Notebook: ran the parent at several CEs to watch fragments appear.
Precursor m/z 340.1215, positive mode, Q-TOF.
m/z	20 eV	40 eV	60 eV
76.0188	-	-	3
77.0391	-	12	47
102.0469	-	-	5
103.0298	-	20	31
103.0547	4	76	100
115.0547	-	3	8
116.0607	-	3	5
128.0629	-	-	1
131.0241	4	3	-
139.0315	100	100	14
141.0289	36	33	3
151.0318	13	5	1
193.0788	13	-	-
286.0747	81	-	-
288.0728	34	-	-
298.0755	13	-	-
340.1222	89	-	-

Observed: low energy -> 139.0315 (C8H8Cl+) base peak; high energy -> 103.0547 (C8H7+) base peak.
Q: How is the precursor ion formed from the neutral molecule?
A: [M+H]+
Q: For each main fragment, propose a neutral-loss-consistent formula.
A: 298.0755 C16H13ClN3O+; 286.0747 C15H13ClN3O+; 193.0788 C12H14Cl+; 151.0318 C9H8Cl+; 139.0315 C8H8Cl+; 103.0547 C8H7+; 103.0298 C6H3N2+; 77.0391 C6H5+
Q: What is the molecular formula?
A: C19H18ClN3O
Q: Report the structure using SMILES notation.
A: c1cc(CCN(CC2CC2)C(=O)c2ccc(C#N)cn2)ccc1Cl
